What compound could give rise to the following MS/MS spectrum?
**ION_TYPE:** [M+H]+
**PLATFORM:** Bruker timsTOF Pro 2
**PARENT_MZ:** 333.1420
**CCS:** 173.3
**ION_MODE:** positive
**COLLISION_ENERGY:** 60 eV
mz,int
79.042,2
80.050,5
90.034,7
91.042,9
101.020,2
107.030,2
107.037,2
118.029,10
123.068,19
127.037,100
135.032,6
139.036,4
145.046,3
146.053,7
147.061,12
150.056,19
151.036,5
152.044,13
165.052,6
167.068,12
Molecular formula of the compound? C18H18F2N2O2
Structure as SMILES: COc1ccc(CC(=O)N2CCCC2c2ccc(F)c(F)c2)nc1
